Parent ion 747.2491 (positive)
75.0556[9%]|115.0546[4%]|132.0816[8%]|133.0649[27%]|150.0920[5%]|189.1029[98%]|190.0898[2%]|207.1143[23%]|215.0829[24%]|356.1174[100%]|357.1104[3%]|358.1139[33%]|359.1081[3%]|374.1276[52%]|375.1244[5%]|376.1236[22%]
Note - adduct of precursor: [2M+H]+. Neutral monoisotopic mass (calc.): 373.1193. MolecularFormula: C19H20ClN3O3. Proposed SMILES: O=C(CNC(=O)NCc1ccc(Cl)cc1)NC1c2ccccc2CC1O. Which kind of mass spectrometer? Bruker timsTOF Pro 2. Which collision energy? stepped 20/40/60 eV. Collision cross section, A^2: 257.1.
